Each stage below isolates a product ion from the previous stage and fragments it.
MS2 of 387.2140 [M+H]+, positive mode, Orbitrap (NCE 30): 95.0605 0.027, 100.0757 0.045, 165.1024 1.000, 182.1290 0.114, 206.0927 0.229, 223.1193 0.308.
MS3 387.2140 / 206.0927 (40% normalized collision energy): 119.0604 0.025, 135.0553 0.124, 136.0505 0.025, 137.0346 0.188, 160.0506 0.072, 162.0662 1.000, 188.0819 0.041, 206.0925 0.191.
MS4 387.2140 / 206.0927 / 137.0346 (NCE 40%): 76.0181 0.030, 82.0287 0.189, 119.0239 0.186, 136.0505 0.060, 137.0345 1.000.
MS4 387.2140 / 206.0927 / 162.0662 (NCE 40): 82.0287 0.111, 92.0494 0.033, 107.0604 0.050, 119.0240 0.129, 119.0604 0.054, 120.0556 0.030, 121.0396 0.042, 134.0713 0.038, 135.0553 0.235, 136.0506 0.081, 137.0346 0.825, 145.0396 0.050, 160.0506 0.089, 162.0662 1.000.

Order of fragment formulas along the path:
C19H27N6O3+, minus C9H15N3O gives C10H12N3O2+, minus C2H4O gives C8H8N3O+
Question: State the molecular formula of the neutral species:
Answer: C19H26N6O3
Question: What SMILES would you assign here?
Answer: Cn1cc(C2OCCCC2NC(=O)Nc2ccc(N3CCOCC3)nc2)cn1
